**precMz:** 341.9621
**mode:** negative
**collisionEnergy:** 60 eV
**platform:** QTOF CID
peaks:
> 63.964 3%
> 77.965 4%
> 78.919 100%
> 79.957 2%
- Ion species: [M-H]-
- What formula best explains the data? C10H12BrF2NO3S
- Key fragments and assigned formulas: 78.919 Br-; 77.965 NO2S-
- Present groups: alcohol, sulfonamide, benzene ring, aryl fluoride, aryl bromide
- What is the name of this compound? 3-bromo-2,4-difluoro-N-[(2R)-1-hydroxybutan-2-yl]benzene-1-sulfonamide
- SMILES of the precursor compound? CCC(CO)NS(=O)(=O)c1ccc(F)c(Br)c1F
